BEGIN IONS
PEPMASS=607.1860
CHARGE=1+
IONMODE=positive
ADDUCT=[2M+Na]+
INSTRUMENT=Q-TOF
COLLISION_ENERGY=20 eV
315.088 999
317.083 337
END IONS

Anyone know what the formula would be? C15H17ClN2O2. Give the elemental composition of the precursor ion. C30H34Cl2N4NaO4+.
